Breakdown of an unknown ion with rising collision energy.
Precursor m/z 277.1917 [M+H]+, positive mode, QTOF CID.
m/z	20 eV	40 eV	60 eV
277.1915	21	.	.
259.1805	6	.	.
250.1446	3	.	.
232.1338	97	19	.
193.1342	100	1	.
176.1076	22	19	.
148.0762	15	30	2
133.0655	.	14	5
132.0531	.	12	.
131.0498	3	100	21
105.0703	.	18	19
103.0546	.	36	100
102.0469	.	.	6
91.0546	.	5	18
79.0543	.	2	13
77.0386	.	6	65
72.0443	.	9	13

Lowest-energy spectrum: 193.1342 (C11H17N2O+) on top. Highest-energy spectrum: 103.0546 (C8H7+) on top.
1. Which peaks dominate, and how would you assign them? 232.1338 C14H18NO2+, 193.1342 C11H17N2O+, 176.1076 C11H14NO+, 148.0762 C9H10NO+, 133.0655 C9H9O+, 131.0498 C9H7O+, 105.0703 C8H9+, 103.0546 C8H7+
2. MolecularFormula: C16H24N2O2
3. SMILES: c1ccc(CCNC(=O)C(C)CC)cc1C(=O)N(C)C
